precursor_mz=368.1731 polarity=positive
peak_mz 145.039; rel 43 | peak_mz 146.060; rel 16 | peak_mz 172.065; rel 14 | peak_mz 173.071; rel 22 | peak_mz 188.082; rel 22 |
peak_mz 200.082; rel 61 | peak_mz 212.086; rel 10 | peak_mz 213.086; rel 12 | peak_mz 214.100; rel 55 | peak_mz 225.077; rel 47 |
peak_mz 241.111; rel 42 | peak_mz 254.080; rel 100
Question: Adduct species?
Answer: [M+H]+
Question: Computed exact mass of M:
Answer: 367.1644
Question: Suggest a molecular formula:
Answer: C19H21N5O3
Question: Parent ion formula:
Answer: C19H22N5O3+
Question: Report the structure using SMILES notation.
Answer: c1(C)cn2c3c(=O)n(C)c(=O)n(C)c3nc2n1-c1cccc(OC(C)C)c1
Question: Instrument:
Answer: Bruker timsTOF Pro 2
Question: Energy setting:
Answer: 60 eV
Question: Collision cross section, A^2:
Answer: 193.7
